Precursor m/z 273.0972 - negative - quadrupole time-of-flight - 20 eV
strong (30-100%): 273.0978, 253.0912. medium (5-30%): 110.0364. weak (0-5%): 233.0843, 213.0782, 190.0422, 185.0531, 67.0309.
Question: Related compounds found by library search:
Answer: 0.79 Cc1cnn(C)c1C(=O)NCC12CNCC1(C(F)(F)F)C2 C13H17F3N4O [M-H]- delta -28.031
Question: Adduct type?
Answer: [M-H]-
Question: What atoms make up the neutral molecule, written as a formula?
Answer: C11H13F3N4O
Question: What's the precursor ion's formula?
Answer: C11H12F3N4O-
Question: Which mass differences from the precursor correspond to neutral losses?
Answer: FH (hydrogen fluoride) to 253.0912
Question: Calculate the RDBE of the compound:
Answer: 6
Question: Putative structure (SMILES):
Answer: O=C(NCC12CNCC1(C(F)(F)F)C2)c1ccn[nH]1
Question: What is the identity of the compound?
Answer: rac-N-{[(1R,5S)-5-(trifluoromethyl)-3-azabicyclo[3.1.0]hexan-1-yl]methyl}-1H-pyrazole-5-carboxamide
